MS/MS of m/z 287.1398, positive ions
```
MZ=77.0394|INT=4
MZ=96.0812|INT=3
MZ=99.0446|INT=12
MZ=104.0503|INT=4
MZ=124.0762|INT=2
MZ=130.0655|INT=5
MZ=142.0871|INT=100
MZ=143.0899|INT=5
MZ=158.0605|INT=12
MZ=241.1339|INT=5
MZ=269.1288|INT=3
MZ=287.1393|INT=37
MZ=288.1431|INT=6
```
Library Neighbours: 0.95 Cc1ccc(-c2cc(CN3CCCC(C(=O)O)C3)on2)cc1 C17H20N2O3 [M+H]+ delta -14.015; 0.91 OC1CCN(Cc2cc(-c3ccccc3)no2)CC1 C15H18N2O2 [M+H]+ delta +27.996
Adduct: [M+H]+
Formula: C16H18N2O3
Fragments: 241.1339 C15H17N2O+; 158.0605 C10H8NO+; 142.0871 C7H12NO2+; 130.0655 C9H8N+; 104.0503 C7H6N+; 99.0446 C5H7O2+; 96.0812 C6H10N+; 77.0394 C6H5+
Neutral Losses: CH2O2 (formic acid (or H2O + CO)) to 241.1339
Diagnostic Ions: 77.0394 = phenyl
Smiles: C1CC(C(=O)O)CN(Cc2cc(-c3ccccc3)no2)C1
Instrument: Bruker timsTOF Pro 2
Collision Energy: 20/40/60 eV combined
Ccs: 172.8
